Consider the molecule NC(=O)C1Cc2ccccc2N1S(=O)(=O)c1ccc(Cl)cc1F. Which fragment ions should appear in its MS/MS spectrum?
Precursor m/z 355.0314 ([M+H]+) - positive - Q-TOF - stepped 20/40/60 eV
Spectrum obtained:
strong (>30%): 118.066
medium (5-30%): 91.054 162.080 310.010
weak (<5%): 128.990 144.986 192.953
Ion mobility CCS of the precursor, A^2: 172.9
